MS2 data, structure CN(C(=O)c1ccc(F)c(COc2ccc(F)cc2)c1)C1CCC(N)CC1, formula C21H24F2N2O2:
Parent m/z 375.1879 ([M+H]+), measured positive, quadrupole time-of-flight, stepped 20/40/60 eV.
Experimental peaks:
strong (>30%): 375.1881 [C21H25F2N2O2+] 358.1620 [C21H22F2NO2+] 136.0324 [C8H5FO+] 247.0570 [C14H9F2O2+]
medium (5-30%): 108.0373 [C7H5F+] 166.0673 247.1373 167.0746 [C9H10FNO+] 278.0993 [C15H14F2NO2+] 81.0700 [C6H9+] 98.0968 [C6H12N+]
weak (<5%): 79.0546 [C6H7+]
CCS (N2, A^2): 194.0
